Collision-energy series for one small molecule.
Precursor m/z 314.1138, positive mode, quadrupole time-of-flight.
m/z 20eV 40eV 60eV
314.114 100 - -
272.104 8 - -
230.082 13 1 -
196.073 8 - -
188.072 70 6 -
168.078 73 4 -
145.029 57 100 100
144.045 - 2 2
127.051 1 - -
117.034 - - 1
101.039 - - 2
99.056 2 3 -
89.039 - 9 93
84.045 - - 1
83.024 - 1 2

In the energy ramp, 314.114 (C16H16N3O4+) starts as the base peak and 145.029 (C9H5O2+) ends as it.
Question: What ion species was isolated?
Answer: [M+H]+
Question: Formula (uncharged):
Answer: C16H15N3O4
Question: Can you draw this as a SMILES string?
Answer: Cc1nnc(C2CN(C(=O)c3cc4ccccc4o3)CCO2)o1
Question: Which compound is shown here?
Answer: 4-(1-benzofuran-2-carbonyl)-2-(5-methyl-1,3,4-oxadiazol-2-yl)morpholine
